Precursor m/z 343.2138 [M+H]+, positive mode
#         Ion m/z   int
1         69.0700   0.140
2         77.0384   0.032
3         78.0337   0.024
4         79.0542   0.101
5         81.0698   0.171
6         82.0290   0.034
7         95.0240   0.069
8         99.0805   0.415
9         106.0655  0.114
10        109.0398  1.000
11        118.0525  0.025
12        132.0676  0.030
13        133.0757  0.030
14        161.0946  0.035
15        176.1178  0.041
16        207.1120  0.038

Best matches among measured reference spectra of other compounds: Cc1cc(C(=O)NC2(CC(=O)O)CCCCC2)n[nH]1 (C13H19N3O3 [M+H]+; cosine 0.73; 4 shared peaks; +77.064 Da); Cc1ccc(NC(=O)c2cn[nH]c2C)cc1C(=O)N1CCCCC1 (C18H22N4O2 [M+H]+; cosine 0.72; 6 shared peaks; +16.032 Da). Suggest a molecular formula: C19H26N4O2. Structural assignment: Cc1c(C(=O)N(C)C(C)c2ccccn2)cnn1CC1CCOCC1. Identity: N,5-dimethyl-1-[(oxan-4-yl)methyl]-N-[1-(pyridin-2-yl)ethyl]-1H-pyrazole-4-carboxamide. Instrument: Bruker timsTOF Pro 2. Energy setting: 60 eV. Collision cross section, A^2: 190.7.
